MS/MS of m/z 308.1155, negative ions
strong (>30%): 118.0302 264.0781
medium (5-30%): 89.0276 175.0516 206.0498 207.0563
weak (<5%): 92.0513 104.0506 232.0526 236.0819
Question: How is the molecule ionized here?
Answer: [M-H]-
Question: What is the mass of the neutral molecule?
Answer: 309.1226
Question: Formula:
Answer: C16H15N5O2
Question: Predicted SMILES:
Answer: CNC(=O)c1cccc(NC(=O)c2ccc3c(c2)nnn3C)c1
Question: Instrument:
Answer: Bruker timsTOF Pro 2
Question: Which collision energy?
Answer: 40 eV
Question: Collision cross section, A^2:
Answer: 180.7
